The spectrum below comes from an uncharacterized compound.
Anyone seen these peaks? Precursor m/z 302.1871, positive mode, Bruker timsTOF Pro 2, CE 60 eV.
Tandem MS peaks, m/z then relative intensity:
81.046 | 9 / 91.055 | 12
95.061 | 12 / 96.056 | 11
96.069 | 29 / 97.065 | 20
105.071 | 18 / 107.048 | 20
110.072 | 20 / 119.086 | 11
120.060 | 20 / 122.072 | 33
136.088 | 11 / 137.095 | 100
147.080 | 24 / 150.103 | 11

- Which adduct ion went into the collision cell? [M+H]+
- what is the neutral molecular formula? C17H23N3O2
- Compound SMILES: C(C)(C)(OC)C(=O)Nc1cc(CCc2ccccc2C)n[nH]1
